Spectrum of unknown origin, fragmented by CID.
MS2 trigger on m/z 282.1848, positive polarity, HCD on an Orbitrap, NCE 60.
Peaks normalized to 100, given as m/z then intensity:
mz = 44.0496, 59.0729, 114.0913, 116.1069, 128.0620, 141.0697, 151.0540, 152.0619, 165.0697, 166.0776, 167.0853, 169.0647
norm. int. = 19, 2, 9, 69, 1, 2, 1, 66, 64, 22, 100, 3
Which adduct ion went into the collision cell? [M+H]+
What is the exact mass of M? 281.1780
What's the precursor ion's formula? C19H24NO+
Molecular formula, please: C19H23NO
What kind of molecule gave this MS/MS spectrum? Diphenylmethanes
Anyone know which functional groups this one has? tertiary amine, benzene ring, piperidine
SMILES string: N1(C)CCC(OC(c2ccccc2)c2ccccc2)CC1
What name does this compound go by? diphenylpyraline
